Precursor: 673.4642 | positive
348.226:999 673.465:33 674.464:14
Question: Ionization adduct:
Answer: [2M+Na]+
Question: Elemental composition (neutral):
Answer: C17H31N3O3
Question: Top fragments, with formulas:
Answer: 348.226 C17H31N3NaO3+
Question: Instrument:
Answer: Bruker timsTOF Pro 2
Question: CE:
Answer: 20 eV
Question: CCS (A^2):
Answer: 268.7
